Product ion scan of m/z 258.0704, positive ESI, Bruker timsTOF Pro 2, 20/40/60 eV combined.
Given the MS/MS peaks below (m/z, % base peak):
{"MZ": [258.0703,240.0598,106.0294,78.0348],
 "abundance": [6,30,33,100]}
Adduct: [M+H]+
Formula: C13H11N3OS
Smiles: Cc1sc(NC(=O)c2ccccn2)c(C#N)c1C
